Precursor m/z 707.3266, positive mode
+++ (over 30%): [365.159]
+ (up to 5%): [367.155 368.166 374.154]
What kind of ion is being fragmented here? [2M+Na]+. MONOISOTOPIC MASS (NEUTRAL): 342.1692. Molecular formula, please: C18H22N4O3. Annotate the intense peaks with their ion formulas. 365.159 C18H22N4NaO3+. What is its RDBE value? 10. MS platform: Bruker timsTOF Pro 2. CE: 40 eV. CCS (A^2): 249.4.
